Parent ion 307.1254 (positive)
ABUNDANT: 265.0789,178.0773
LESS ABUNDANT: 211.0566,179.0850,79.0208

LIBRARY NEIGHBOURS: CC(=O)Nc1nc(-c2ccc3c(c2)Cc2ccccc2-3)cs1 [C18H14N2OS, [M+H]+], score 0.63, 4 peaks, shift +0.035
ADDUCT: [M+H]+
NEUTRAL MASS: 306.1191
CANDIDATE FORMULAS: C18H20ClFO (-1.8 ppm), C8H20F2N4O4S (+2.6 ppm), C19H18N2S (-3.1 ppm), C14H21F2O3P (-4.9 ppm); 22 CHNOPSFCl formulas within 5 ppm
FORMULA: C19H18N2S
PRECURSOR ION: C19H19N2S+
SMILES: c1cccc(-c2ccc(C3=CSC4=NCCCCN34)cc2)c1
INSTRUMENT: Orbitrap ID-X
COLLISION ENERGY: 60% (normalized)
